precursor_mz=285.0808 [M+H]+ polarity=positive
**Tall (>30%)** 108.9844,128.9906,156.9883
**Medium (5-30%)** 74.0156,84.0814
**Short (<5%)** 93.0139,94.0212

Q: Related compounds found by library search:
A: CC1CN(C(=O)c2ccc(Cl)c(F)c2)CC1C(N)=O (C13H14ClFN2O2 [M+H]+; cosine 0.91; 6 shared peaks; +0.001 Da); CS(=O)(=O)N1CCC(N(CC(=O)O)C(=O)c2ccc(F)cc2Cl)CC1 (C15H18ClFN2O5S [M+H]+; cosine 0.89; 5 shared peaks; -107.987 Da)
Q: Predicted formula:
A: C13H14ClFN2O2
Q: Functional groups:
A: amide, lactam, benzene ring, aryl fluoride, aryl chloride
Q: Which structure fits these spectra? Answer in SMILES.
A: O=C(NC1CCCCNC1=O)c1ccc(Cl)cc1F
Q: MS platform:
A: Bruker timsTOF Pro 2
Q: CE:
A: 60 eV
Q: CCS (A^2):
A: 158.8
